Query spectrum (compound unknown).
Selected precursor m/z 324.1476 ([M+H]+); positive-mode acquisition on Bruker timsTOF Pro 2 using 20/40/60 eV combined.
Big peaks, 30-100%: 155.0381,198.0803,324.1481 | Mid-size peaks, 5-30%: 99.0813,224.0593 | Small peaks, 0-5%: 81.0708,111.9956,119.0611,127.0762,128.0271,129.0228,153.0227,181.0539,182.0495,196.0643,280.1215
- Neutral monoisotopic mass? 323.1401
- Composition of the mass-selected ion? C16H23ClN3O2+
- Main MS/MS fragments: 224.0593 C10H11ClN3O+, 198.0803 C9H13ClN3+, 182.0495 C8H9ClN3+, 155.0381 C7H8ClN2+, 127.0762 C7H11O2+, 111.9956 C5H3ClN+, 99.0813 C6H11O+
- What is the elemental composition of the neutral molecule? C16H22ClN3O2
- Unsaturation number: 7
- Detected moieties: amide, pyridine, piperazine, aryl chloride
- Canonical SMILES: CC1OCCCC1C(=O)N1CCN(c2ncccc2Cl)CC1
